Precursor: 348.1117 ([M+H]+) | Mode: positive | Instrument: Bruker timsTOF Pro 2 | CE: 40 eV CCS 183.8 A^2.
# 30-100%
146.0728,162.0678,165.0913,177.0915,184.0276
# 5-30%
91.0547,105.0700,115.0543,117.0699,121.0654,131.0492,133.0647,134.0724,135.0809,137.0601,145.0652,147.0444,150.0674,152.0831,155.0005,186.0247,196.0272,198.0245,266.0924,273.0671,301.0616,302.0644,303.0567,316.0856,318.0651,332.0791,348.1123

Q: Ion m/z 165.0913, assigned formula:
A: C10H13O2+
Q: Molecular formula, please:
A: C17H18ClN3O3
Q: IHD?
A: 10
Q: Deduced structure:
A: c1c(C(N)=O)cnc(N2CCc3cc(OC)c(OC)cc3C2)c1Cl
